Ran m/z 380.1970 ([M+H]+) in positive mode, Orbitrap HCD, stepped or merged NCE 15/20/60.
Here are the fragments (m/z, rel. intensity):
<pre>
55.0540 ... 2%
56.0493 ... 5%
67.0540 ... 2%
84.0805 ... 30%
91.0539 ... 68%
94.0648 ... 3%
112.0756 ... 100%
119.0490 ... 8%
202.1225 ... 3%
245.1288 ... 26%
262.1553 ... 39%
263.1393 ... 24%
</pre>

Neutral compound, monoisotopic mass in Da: 379.1896. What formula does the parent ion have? C22H26N3O3+. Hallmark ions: 91.0539 = benzyl/tropylium; 84.0805 = tetrahydropyridinium (piperidine type). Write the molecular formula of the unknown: C22H25N3O3. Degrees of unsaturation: 12. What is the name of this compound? N4-benzyl-N1-(2,3-dihydro-1-benzofuran-3-yl)piperidine-1,4-dicarboxamide. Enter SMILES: O=C(NCc1ccccc1)C1CCN(C(=O)NC2COc3ccccc32)CC1.
